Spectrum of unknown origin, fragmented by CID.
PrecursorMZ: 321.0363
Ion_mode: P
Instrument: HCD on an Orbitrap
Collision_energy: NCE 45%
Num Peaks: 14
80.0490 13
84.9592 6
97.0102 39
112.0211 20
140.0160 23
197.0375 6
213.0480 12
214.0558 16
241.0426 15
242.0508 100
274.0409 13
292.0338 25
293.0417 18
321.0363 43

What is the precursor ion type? [M+H]+
Write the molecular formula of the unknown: C14H12N2O3S2
Give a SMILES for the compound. CS(=O)(=O)c1ccc(Nc2nc(-c3ccoc3)cs2)cc1
